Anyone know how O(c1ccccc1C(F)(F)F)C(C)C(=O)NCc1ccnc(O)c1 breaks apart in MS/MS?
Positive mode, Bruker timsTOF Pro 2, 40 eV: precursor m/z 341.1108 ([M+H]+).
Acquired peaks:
Tall [>30%]: 80.050	108.045	123.056	151.087	253.098 | Medium [5-30%]: 125.071	134.061	146.061	273.104
CCS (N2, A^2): 172.7
